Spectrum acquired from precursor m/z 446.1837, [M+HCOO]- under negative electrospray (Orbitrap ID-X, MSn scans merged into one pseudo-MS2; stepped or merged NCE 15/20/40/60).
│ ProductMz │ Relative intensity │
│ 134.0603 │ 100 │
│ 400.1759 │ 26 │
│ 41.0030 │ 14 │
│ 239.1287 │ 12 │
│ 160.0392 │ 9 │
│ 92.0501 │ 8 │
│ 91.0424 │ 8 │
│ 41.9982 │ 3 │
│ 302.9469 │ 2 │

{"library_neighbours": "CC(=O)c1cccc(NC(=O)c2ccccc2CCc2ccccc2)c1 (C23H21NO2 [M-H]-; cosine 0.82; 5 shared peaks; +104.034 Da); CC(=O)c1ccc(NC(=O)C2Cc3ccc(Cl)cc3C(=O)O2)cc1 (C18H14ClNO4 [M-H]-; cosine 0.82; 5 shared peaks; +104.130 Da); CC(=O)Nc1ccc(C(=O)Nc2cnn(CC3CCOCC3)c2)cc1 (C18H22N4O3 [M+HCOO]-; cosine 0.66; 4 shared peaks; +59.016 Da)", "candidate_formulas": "C12H28FN7O5S (-0.4 ppm), C23H23N5O2 (+0.8 ppm), C20H27ClF3N3 (+2.3 ppm), C13H29FN5O6P (+3.9 ppm); 42 CHNOPSFCl formulas within 5 ppm", "formula": "C23H23N5O2", "fragments": "400.1759 C23H22N5O2-, 92.0501 C6H6N-, 91.0424 C6H5N-, 41.0030 C2HO-", "name": "3-(3-ACETYLPHENYL)-1-{3-[6-(PYRROLIDIN-1-YL)PYRIDAZIN-3-YL]PHENYL}UREA", "smiles": "CC(=O)c1cccc(NC(=O)Nc2cccc(-c3ccc(N4CCCC4)nn3)c2)c1"}
